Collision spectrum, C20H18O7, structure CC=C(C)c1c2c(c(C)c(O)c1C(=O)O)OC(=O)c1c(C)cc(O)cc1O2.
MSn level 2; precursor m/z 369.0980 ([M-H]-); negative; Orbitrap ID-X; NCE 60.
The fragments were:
79.055 = 0.14
81.034 = 0.13
105.034 = 0.34
122.037 = 0.17
123.045 = 0.50
131.087 = 0.36
135.045 = 0.17
145.066 = 0.33
149.024 = 0.14
207.081 = 0.14
213.055 = 0.40
221.097 = 0.16
223.076 = 0.21
227.071 = 0.14
237.091 = 0.17
251.070 = 0.63
263.070 = 0.18
265.086 = 1.00
279.101 = 0.95
